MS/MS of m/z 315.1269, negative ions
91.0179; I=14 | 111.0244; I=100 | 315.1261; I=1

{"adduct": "[M-H]-", "formula": "C16H17FN4O2", "smiles": "O=C(NCc1nnc(C2CC2)n1C1CC1)c1c(O)cccc1F", "name": "N-[(4,5-dicyclopropyl-4H-1,2,4-triazol-3-yl)methyl]-2-fluoro-6-hydroxybenzamide", "instrument": "Bruker timsTOF Pro 2", "collision_energy": "40 eV"}
